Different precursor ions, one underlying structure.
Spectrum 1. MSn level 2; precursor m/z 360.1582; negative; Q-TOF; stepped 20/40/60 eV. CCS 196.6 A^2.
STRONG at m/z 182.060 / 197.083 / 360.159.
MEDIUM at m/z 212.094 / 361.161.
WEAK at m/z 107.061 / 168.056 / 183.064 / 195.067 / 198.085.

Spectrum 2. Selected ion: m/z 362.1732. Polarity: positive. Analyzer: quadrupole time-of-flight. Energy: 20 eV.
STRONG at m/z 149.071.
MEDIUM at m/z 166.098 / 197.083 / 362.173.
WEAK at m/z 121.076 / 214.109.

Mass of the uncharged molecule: 361.1655 from 360.1582 as [M-H]-, 361.1659 from 362.1732 as [M+H]+.
Question: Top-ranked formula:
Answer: C19H19N7O
Question: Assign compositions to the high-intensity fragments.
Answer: from the [M+H]+ precursor, 197.083 C11H9N4+; 166.098 C8H12N3O+; 149.071 C8H9N2O+; 121.076 C7H9N2+
Question: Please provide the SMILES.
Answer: Cc1nccc(CCC(=O)Nc2n[nH]c3c2c(-c2ccccc2)nn3C)n1
Question: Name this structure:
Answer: N-{6-methyl-4-phenyl-1H,6H-[1,2]diazolo[3,4-c]pyrazol-3-yl}-3-(2-methylpyrimidin-4-yl)propanamide
